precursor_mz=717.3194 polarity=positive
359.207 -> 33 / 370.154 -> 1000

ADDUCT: [2M+Na]+
FORMULA: C18H22FN3O3
INSTRUMENT: Bruker timsTOF Pro 2
COLLISION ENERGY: 20/40/60 eV combined
CCS: 267.4
